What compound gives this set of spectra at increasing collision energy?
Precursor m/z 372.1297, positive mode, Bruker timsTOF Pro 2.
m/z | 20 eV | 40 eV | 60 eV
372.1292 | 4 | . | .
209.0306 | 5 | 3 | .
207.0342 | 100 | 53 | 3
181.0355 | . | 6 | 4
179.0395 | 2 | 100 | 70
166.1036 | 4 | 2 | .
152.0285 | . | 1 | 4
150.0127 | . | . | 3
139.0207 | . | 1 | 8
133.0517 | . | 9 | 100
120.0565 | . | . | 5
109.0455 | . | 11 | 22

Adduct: [M+H]+
Fragments: 207.0342 C8H7N4OS+, 109.0455 C7H6F+
Formula: C18H18FN5OS
Smiles: Cn1ncc2c(SCC(=O)N(Cc3ccccc3F)C3CC3)ncnc21
